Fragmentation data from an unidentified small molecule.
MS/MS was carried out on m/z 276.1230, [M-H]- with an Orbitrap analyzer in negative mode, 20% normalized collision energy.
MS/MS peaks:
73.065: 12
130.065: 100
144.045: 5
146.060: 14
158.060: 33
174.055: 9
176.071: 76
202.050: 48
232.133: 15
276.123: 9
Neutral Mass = 277.1314
Neutral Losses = C5H8O2 (C5H8O2 (Boc group as isobutene + CO2)) to 176.071
Formula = C15H19NO4
Smiles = CC(C)(C)OC(=O)N1c2ccccc2CCC1C(=O)O
